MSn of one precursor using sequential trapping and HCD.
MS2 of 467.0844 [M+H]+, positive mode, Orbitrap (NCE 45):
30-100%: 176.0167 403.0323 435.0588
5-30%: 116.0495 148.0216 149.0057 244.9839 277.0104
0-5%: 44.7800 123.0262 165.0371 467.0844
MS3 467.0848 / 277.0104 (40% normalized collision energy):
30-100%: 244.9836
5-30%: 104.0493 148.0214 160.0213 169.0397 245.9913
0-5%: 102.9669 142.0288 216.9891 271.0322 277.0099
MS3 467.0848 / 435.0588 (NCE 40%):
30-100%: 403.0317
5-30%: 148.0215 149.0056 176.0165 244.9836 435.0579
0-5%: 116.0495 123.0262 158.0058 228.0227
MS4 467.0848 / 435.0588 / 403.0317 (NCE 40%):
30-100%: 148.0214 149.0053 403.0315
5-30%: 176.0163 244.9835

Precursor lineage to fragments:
C22H19N4O4S2+, minus CH4O gives C21H15N4O3S2+, minus CH4O gives C20H11N4O2S2+
Q: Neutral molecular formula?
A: C22H18N4O4S2
Q: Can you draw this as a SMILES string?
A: COC(=O)Nc1sc(-c2nc(-c3ccccc3)c(NC(=O)OC)s2)nc1-c1ccccc1
